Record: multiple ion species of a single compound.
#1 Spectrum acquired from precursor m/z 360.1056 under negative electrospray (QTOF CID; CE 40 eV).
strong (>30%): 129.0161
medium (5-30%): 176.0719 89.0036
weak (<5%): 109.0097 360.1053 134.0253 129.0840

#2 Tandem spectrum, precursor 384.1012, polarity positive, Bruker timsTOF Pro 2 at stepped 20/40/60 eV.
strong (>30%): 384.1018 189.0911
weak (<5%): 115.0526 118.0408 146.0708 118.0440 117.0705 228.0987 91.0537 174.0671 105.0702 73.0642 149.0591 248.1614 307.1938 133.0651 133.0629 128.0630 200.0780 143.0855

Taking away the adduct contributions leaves 361.1129 from 360.1056 as [M-H]-; 361.1120 from 384.1012 as [M+Na]+.
{"formula": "C19H17F2NO4", "fragments": "from the [M-H]- precursor, 176.0719 C10H10NO2-, 129.0161 C6H3F2O-, 109.0097 C6H2FO-, 89.0036 C6HO-", "smiles": "O=C(NC(c1ccc2c(c1)OCCO2)C1CC1)c1c(O)cc(F)cc1F", "name": "N-[cyclopropyl(2,3-dihydro-1,4-benzodioxin-6-yl)methyl]-2,4-difluoro-6-hydroxybenzamide"}
